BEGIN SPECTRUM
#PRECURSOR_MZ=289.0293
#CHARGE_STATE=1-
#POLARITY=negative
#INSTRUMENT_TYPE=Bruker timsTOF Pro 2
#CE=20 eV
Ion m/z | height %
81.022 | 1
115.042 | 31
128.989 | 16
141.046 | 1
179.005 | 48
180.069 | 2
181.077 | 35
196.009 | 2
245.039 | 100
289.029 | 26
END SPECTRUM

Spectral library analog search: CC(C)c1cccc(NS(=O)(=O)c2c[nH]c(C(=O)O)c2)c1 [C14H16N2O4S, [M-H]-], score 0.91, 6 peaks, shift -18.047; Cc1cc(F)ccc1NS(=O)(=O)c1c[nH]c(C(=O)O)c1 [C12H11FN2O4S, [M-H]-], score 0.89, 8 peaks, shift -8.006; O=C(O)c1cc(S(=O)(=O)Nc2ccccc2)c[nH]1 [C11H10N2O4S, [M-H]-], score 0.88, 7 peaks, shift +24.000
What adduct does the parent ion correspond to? [M-H]-
Possible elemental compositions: C12H8FN4O2P (-1.1 ppm), C13H10N2O4S (+1.5 ppm), C8H5F3N6O3 (-3.3 ppm), C16H6F4O (+3.8 ppm), C9H3F5N6 (+9.1 ppm); 62 CHNOPSFCl formulas within 10 ppm
Give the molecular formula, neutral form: C13H10N2O4S
Neutral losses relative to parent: CO2 (carbon dioxide) to 245.039
What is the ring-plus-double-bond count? 10
Please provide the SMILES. C#Cc1cccc(NS(=O)(=O)c2c[nH]c(C(=O)O)c2)c1
